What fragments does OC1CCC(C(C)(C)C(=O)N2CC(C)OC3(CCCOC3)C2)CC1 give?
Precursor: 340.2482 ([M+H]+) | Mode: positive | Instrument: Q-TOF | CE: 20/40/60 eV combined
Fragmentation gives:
strong (>30%): 81.070 [C6H9+] 97.065 [C6H9O+] 123.117 [C9H15+] 322.238 [C19H32NO3+] 340.249 [C19H34NO4+]
medium (5-30%): 67.055 [C5H7+] 79.055 [C6H7+] 172.134 [C9H18NO2+]
CCS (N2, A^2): 182.2
